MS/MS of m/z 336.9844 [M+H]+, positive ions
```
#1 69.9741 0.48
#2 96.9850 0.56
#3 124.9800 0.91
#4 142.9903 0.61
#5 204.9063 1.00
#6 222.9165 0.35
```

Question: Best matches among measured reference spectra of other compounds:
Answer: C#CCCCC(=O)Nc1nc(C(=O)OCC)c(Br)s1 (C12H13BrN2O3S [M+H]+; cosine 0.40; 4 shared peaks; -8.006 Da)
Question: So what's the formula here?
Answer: C10H13BrN2O4S
Question: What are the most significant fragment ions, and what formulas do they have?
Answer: 222.9165 C4H4BrN2O2S+; 204.9063 C4H2BrN2OS+; 124.9800 C4HN2OS+
Question: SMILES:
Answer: O=C(Nc1nc(C(=O)OC)c(Br)s1)OC(C)(C)C
Question: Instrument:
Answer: Orbitrap ID-X
Question: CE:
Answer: NCE 60
